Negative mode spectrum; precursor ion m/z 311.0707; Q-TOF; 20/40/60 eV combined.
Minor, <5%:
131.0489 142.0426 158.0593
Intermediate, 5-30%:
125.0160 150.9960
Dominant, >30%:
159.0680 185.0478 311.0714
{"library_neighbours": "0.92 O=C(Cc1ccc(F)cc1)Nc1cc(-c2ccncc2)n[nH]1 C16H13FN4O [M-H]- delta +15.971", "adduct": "[M-H]-", "formula": "C16H13ClN4O", "smiles": "O=C(Cc1cccc(Cl)c1)Nc1cccc(-c2nnc[nH]2)c1"}
